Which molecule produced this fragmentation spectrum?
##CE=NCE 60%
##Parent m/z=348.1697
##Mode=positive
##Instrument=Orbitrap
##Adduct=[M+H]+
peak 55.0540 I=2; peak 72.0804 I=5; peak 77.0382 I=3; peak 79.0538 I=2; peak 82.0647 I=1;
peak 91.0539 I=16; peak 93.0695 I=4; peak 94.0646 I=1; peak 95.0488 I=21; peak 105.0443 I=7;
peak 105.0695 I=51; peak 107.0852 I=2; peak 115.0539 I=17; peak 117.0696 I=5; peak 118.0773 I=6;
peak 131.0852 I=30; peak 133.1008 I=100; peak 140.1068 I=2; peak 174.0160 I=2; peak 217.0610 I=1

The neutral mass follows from [M+H]+ as 348.1697 - 1.0073 = 347.1624 Da.
Against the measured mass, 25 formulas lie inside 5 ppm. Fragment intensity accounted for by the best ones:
C16H21F4N3O +1.0 ppm, 99%
C11H19F2N9O2 -1.6 ppm, 99%
C14H18FN9O +1.7 ppm, 99%
C21H21N3O2 -2.7 ppm, 99%
C12H23FN7O2P -3.1 ppm, 99%
Parsimony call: C21H21N3O2 (-2.7 ppm, RDBE 13) beats C16H21F4N3O, which covers the fragments equally but needs more heteroatom kinds.
Sub-formulas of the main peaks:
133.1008 C10H13+, loss of C11H9N3O2
131.0852 C10H11+, loss of C11H11N3O2
118.0773 C9H10+, loss of C12H12N3O2
117.0696 C9H9+, loss of C12H13N3O2
115.0539 C9H7+, loss of C12H15N3O2
105.0695 C8H9+, loss of C13H13N3O2
93.0695 C7H9+, loss of C14H13N3O2
91.0539 C7H7+, loss of C14H15N3O2; benzyl/tropylium
77.0382 C6H5+, loss of C15H17N3O2; phenyl
Substructures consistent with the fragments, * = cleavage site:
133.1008 *C(C)c1cc(C)cc(C)c1
131.0852 *C(C)c1cc(C)cc(C)c1
105.0695 *c1cc(C)cc(C)c1
77.0382 *c1ccccc1
Correct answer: Cc1cc(C)cc(C(C)NC(=O)c2ccc(=O)n(-c3ccccc3)n2)c1 with formula C21H21N3O2
